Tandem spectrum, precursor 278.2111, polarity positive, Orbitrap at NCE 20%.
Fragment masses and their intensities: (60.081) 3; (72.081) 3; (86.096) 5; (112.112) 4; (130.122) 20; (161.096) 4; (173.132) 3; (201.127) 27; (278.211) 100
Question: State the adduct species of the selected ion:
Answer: [M+H]+
Question: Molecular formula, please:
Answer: C17H27NO2
Question: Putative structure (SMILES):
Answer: c1(OCC(O)C(C)NC(C)C)ccc(C)c2c1CCC2
Question: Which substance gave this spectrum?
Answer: Zenidolol
